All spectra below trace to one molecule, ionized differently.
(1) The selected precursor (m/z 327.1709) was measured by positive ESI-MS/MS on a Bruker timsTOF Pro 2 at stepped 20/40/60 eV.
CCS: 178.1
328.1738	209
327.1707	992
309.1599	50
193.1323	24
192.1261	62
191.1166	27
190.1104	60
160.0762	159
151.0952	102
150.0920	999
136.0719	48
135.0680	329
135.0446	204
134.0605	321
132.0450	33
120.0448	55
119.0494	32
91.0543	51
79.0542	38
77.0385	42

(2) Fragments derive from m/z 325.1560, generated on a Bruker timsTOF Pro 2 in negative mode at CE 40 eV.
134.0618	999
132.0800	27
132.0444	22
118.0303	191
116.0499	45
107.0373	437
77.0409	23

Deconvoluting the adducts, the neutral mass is 326.1636 from 327.1709 as [M+H]+; 326.1633 from 325.1560 as [M-H]-.
So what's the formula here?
C19H22N2O3
Which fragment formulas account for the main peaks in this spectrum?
from the [M-H]- precursor, 134.0618 C8H8NO-, 118.0303 C7H4NO-, 116.0499 C8H6N-, 107.0373 C6H5NO-
Inferred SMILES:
C1CN(Cc2ccccc2C(=O)O)CCN1c1ccccc1OC
